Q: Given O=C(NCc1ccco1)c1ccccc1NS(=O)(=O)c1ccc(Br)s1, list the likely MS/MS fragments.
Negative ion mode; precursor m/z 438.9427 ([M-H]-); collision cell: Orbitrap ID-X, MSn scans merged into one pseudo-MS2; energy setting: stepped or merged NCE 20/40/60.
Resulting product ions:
214.0206/100% 78.9186/90%(Br-) 438.9427/90%(C16H12BrN2O4S2-) 94.9834/50% 171.0147/43%
160.9062/35%(C4H2BrS-) 132.0328/31%(C7H4N2O-) 80.9801/27%(C4HS-) 172.0225/20% 57.9755/18%
67.9726/9% 79.9721/6%(C4S-)
